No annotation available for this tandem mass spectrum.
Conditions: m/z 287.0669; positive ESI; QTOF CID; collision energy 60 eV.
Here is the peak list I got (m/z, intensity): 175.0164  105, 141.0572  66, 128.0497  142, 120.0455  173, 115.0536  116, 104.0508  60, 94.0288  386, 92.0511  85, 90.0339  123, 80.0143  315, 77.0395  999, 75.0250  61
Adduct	[M+H]+
Formula	C14H10N2O5
Rdbe	11
Groups	carboxylic acid, benzene ring, furan, pyrimidine
Name	6-methyl-2,4-dioxo-3-phenyl-1H,2H,3H,4H-furo[2,3-d]pyrimidine-5-carboxylic acid
Smiles	Cc1oc2[nH]c(=O)n(-c3ccccc3)c(=O)c2c1C(=O)O
